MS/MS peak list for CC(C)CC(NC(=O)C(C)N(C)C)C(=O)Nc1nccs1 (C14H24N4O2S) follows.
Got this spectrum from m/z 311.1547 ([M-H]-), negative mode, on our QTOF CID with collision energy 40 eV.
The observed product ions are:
major, > 30 %: 99.002 [C3H3N2S-], 178.098
moderate, 5–30 %: 154.099 [C7H12N3O-], 211.146 [C11H19N2O2-]
minor, ≤ 5 %: 65.015, 71.991, 97.994 [C3H2N2S-], 167.095
